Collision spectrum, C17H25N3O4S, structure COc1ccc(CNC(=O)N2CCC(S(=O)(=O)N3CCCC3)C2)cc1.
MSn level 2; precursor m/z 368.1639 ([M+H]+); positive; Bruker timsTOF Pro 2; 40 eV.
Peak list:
> 30 %: 121.065 [C8H9O+] | 5–30 %: 134.028 [C4H8NO2S+], 167.118 [C9H15N2O+], 205.101 | ≤ 5 %: 70.065 [C4H8N+], 72.081 [C4H10N+], 77.038 [C6H5+], 82.065 [C5H8N+], 91.055 [C7H7+], 98.060 [C5H8NO+], 124.112, 231.081
CCS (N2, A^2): 187.6
